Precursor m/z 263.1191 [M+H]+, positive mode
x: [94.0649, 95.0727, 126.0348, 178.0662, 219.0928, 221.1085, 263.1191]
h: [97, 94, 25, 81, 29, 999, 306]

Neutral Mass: 262.1118
Formula: C14H15FN2O2
Smiles: CC(=O)N1CCC(c2noc3ccc(F)cc23)CC1
Instrument: Orbitrap ID-X
Collision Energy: 30% (normalized)
